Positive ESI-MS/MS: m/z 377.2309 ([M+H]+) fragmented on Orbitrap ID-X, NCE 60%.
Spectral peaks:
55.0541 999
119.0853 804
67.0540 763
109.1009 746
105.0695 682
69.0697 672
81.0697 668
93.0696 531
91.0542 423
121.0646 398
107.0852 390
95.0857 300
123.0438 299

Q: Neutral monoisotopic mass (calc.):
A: 376.2250
Q: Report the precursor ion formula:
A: C22H33O5+
Q: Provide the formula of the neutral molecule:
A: C22H32O5
Q: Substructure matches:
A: carboxylic acid, ester, ketone
Q: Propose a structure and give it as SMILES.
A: CC(=O)OCC(=CC(=O)O)CCC1C(C)=CC(=O)C2C(C)(C)CCCC12C
Q: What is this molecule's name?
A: 16-Acetoxy-6-oxo-7,13-labdadien-15-oic acid
Q: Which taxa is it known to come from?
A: Acritopappus confertus
